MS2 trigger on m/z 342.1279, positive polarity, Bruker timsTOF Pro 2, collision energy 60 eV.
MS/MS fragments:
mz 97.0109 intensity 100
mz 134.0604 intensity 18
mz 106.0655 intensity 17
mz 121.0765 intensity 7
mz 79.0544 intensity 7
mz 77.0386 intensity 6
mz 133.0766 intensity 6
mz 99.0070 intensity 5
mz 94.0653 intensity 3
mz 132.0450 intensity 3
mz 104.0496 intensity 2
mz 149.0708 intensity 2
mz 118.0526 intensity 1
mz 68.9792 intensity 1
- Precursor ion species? [M+H]+
- Write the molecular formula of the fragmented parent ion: C18H20N3O2S+
- Fragment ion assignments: 134.0604 C8H8NO+; 106.0655 C7H8N+; 97.0109 C5H5S+
- Which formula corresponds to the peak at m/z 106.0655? C7H8N+
- Molecular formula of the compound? C18H19N3O2S
- RDB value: 11
- What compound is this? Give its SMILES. C(C(=O)Nc1c(C)cccc1-c1nc(C(C)C)no1)c1cccs1
